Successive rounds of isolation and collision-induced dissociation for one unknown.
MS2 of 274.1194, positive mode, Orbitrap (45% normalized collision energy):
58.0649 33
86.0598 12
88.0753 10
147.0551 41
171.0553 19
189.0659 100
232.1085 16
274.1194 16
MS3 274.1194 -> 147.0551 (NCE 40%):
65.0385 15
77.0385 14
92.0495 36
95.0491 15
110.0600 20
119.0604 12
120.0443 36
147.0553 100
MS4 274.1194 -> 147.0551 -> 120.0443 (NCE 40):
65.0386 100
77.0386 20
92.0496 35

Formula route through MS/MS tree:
C14H16N3O3+ -(C6H9NO2)-> C8H7N2O+ -(CHN)-> C7H6NO+
1. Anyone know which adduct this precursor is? [M+H]+
2. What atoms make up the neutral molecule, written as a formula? C14H15N3O3
3. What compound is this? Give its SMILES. CC1C(=O)N(c2ccc3c(c2)NC(=O)CC3)C(=O)N1C
